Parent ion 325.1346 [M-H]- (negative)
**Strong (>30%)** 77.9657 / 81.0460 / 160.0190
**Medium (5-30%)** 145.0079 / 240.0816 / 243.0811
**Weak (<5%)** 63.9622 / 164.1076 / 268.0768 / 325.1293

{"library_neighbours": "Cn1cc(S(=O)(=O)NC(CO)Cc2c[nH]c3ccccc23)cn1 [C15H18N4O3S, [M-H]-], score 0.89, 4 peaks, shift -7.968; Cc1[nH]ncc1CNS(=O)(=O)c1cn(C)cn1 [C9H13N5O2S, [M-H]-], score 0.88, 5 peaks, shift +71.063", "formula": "C14H22N4O3S", "smiles": "C=CCNC(=O)C1(NS(=O)(=O)c2cnn(C)c2)CCCCC1", "instrument": "Bruker timsTOF Pro 2", "collision_energy": "40 eV", "ccs": "176.8"}
